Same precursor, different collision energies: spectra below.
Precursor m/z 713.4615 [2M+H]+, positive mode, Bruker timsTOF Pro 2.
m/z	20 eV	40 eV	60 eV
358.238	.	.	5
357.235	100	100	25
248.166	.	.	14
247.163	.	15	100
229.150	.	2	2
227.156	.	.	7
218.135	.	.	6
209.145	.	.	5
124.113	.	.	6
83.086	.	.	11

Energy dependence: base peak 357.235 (C19H31F2N2O2+) at low CE -> 247.163 (C12H21F2N2O+) at high CE.
{"formula": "C19H30F2N2O2", "smiles": "CC(C(=O)N1CCC(C2(NC(=O)CC(C)(F)F)CC2)CC1)C1CCC1", "name": "N-{1-[1-(2-cyclobutylpropanoyl)piperidin-4-yl]cyclopropyl}-3,3-difluorobutanamide"}
